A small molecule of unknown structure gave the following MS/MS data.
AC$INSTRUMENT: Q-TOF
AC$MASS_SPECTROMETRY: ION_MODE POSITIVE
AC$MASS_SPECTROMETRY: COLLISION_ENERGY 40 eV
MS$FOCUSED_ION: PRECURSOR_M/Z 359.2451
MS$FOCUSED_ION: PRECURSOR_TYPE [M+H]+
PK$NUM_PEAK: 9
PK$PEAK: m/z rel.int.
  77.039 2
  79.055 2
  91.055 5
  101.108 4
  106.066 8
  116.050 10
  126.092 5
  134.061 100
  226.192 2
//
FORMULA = C20H30N4O2
SMILES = CNc1ccccc1C(=O)N1CCC(CC(=O)N2CCN(C)CC2)CC1
